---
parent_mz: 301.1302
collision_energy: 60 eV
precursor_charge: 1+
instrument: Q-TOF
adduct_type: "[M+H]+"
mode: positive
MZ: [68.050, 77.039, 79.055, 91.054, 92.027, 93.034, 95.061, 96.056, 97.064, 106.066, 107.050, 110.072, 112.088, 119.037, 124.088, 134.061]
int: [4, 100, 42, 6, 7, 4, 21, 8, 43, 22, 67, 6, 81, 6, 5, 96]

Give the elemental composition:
C15H16N4O3
Structure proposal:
Cc1cc(NC(=O)CN2C(=O)COc3ccccc32)n(C)n1
